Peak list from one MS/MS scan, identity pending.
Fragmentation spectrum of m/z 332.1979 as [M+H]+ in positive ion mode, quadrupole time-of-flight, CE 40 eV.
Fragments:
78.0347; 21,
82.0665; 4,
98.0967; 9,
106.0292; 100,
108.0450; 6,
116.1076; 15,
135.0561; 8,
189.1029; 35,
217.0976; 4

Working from [M+H]+: M = 332.1979 - 1.0073 = 331.1906 Da.
How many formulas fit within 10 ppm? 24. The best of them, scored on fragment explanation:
C11H25N9OS +1.0 ppm, 68%
C18H25N3O3 +3.1 ppm, 86%
C12H26N7O2P +6.2 ppm, 81%
C11H22FN9O2 +7.8 ppm, 70%
Chosen: C18H25N3O3. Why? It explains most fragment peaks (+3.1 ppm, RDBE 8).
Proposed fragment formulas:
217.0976 C12H13N2O2+, loss of C6H13NO
189.1029 C11H13N2O+, loss of C7H13NO2
135.0561 C7H7N2O+, loss of C11H19NO2
116.1076 C6H14NO+, loss of C12H12N2O2
108.0450 C6H6NO+, loss of C12H20N2O2
106.0292 C6H4NO+, loss of C12H22N2O2
98.0967 C6H12N+, loss of C12H14N2O3
82.0665 C5H8N+, loss of C13H18N2O3
78.0347 C5H4N+, loss of C13H22N2O3
Interpreted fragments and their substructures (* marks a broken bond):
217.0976 *C(=O)C1CCN(C(=O)c2cccnc2)CC1
189.1029 *C1CCN(C(=O)c2cccnc2)CC1
116.1076 *N1CC(C)OC(C)C1
108.0450 *C(=O)c1cccnc1
Best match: N1(C(=O)c2cccnc2)CCC(C(=O)N2CC(C)OC(C)C2)CC1 [C18H25N3O3]
